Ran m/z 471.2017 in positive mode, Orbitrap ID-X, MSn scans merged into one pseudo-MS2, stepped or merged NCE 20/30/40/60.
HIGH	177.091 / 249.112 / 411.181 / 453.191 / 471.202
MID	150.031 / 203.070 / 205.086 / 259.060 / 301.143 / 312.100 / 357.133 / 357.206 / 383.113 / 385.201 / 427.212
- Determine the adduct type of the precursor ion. [M+H]+
- MONOISOTOPIC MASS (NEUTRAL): 470.1941
- What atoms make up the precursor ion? C26H31O8+
- What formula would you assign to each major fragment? 453.191 C26H29O7+, 411.181 C24H27O6+, 385.201 C23H29O5+, 357.133 C20H21O6+, 249.112 C14H17O4+, 205.086 C12H13O3+, 177.091 C11H13O2+, 150.031 C8H6O3+
- Any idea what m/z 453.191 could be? C26H29O7+
- Parent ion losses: H2O (water) to 453.191
- Proposed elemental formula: C26H30O8
- From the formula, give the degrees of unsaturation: 12
- Which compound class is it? Phenylpropanoids and polyketides / Depsides and depsidones
- NPClassifier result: Polyketides > Aromatic polyketides
- Which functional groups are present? carboxylic acid; lactone; ketone; phenol; benzene ring
- Exam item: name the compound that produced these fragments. Physodic acid
- Give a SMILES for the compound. O=C1Oc2cc(O)c(C(=O)O)c(CCCCC)c2Oc2cc(O)cc(CC(=O)CCCCC)c21
